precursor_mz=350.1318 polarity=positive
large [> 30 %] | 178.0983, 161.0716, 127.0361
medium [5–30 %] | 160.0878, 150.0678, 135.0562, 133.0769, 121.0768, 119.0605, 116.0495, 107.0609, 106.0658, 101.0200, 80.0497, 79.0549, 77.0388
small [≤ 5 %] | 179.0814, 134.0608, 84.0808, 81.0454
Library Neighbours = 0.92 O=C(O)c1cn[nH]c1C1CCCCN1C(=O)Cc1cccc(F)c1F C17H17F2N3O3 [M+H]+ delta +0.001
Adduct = [M+H]+
Neutral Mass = 349.1238
Formula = C17H17F2N3O3
Fragments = 127.0361 C7H5F2+; 119.0605 C7H7N2+; 116.0495 C8H6N+
Smiles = O=C(O)c1cn[nH]c1C1CCCCN1C(=O)Cc1ccc(F)cc1F
Name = 5-{1-[2-(2,4-difluorophenyl)acetyl]piperidin-2-yl}-1H-pyrazole-4-carboxylic acid
Instrument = Bruker timsTOF Pro 2
Collision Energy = 60 eV
Ccs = 174.6
